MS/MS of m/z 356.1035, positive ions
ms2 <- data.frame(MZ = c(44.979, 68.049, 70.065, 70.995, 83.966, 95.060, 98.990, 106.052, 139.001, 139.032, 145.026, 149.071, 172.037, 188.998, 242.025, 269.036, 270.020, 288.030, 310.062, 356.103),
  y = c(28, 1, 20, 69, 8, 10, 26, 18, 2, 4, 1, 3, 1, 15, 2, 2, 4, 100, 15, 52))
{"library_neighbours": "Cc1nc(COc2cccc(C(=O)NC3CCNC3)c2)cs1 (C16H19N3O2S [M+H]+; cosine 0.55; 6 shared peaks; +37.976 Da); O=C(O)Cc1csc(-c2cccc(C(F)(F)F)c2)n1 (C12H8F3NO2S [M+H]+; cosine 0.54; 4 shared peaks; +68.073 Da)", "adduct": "[M+H]+", "formula": "C16H16F3N3OS", "precursor_ion": "C16H17F3N3OS+", "smiles": "N1(C(=O)c2nc(-c3ccc(C(F)(F)F)cc3)sc2C)CCC(N)C1", "instrument": "Orbitrap ID-X, MSn scans merged into one pseudo-MS2", "collision_energy": "stepped or merged NCE 20/40/45/60"}
